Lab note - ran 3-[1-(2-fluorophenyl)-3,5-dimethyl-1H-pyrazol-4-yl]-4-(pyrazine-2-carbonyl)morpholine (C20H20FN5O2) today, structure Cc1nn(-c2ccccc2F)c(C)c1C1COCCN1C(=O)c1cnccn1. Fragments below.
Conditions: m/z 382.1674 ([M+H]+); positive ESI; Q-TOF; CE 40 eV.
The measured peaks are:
MZ Abund Annotation
79.030 40
106.041 30
107.024 50 C5H3N2O+
121.040 6
136.056 13
146.072 7
150.067 70
164.084 4
191.099 15 C11H12FN2+
192.077 47 C9H10N3O2+
203.098 16 C12H12FN2+
233.109 100 C13H14FN2O+
